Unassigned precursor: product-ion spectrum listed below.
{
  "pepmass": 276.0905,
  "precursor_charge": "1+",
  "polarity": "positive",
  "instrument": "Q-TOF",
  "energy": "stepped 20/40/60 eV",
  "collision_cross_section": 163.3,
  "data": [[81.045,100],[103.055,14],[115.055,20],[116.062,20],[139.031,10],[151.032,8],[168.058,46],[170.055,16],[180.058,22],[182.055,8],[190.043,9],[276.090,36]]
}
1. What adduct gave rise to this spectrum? [M+H-CH3OH]+
2. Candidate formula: C15H18ClN3O2
3. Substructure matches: amide, methoxy, benzene ring, pyrazole, aryl chloride
4. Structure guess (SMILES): COC(c1ccc(Cl)cc1)C(C)NC(=O)Cn1cccn1
